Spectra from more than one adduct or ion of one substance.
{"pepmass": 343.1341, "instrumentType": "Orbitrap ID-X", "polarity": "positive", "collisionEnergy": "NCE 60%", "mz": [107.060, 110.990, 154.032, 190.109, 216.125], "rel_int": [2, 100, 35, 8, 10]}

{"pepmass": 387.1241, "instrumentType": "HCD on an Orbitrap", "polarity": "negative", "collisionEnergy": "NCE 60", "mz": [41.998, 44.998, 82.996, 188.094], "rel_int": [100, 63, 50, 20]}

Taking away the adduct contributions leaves 342.1268 from 343.1341 as [M+H]+; 342.1259 from 387.1241 as [M+HCOO]-.
1. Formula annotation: C16H18N6OS
2. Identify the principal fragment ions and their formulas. from the [M+HCOO]- precursor, 188.094 C9H10N5-, 82.996 C4H3S-, 41.998 CNO-
3. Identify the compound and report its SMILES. Cc1cc(C)n(-c2ccc(NCCNC(=O)c3cccs3)nn2)n1
